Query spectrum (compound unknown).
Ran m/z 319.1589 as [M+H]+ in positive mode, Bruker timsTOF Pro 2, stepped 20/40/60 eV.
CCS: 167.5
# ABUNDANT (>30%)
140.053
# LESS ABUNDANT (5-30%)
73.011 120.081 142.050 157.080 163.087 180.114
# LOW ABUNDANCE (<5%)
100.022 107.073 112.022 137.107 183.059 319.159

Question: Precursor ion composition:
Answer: C16H23N4OS+
Question: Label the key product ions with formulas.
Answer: 180.114 C9H14N3O+; 163.087 C9H11N2O+; 140.053 C7H10NS+
Question: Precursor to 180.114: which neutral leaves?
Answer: C7H9NS
Question: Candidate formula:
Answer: C16H22N4OS
Question: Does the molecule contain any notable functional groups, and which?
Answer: urea, pyridine, thiazole
Question: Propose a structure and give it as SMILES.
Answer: Cc1ccc(CCNC(=O)NC(C)(C)c2ncc(C)s2)cn1
